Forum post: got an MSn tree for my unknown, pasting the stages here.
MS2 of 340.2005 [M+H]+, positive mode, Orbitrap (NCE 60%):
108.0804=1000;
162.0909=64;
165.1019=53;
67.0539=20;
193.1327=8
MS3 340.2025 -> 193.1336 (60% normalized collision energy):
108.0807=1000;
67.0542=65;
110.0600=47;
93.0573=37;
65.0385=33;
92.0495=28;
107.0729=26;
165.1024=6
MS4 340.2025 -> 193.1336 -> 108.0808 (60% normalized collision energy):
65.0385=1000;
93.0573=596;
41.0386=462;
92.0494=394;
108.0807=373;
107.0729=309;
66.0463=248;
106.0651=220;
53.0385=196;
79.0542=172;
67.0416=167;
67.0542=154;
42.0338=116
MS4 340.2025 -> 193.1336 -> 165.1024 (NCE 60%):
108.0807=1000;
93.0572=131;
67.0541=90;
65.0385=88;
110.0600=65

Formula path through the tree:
C20H26N3O2+ -(C9H9NO)-> C11H17N2O+ -(C4H7NO)-> C7H10N+
C20H26N3O2+ -(C9H9NO)-> C11H17N2O+ -(C2H4)-> C9H13N2O+
Assigned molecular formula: C20H25N3O2. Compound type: N-alkylindoles. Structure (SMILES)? c1cc(C)n(CC(=O)NCCCn2ccc3cc(OC)ccc32)c1C.
